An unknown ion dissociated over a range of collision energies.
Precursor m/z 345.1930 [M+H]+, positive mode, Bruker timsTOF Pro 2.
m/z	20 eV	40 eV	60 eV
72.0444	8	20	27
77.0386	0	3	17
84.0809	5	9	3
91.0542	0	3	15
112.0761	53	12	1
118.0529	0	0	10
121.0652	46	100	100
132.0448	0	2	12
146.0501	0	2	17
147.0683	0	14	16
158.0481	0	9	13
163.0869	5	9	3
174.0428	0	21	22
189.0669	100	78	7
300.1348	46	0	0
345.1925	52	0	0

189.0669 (C10H9N2O2+) is most intense at low collision energy but is overtaken by 121.0652 (C8H9O+) at high collision energy.
- Write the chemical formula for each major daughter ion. 300.1348 C16H18N3O3+; 189.0669 C10H9N2O2+; 174.0428 C9H6N2O2+; 158.0481 C9H6N2O+; 147.0683 C7H7N4+; 132.0448 C8H6NO+; 121.0652 C8H9O+; 118.0529 C7H6N2+
- Determine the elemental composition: C18H24N4O3
- Deduced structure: COc1ccc(Cc2noc(C3CCN(C(=O)N(C)C)CC3)n2)cc1
